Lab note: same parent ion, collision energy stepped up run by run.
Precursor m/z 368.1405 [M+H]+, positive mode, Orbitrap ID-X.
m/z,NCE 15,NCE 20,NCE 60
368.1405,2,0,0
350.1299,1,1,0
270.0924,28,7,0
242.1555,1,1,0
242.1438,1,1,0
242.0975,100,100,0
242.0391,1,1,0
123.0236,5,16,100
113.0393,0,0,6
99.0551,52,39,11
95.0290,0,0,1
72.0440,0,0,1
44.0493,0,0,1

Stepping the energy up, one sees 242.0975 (C15H13FNO+) lose its lead to 123.0236 (C7H4FO+).
{"fragments": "270.0924 C16H13FNO2+, 242.0975 C15H13FNO+, 123.0236 C7H4FO+, 99.0551 C4H7N2O+", "formula": "C20H18FN3O3", "smiles": "Cc1cc(NC(=O)C(Cc2ccccc2)NC(=O)c2cccc(F)c2)no1"}
